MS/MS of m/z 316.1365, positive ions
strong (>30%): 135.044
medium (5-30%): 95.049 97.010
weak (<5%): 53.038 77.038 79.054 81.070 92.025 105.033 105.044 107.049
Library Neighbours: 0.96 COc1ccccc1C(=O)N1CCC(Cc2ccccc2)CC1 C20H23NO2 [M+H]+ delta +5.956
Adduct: [M+H]+
Candidate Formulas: C18H21NO2S (-0.2 ppm), C13H24F3NS2 (-3.2 ppm), C11H18FN7OS (+4.7 ppm); 20 CHNOPSFCl formulas within 5 ppm
Formula: C18H21NO2S
Smiles: COc1ccccc1C(=O)NCC1(c2ccsc2)CCCC1
Instrument: Orbitrap ID-X
Collision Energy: NCE 60
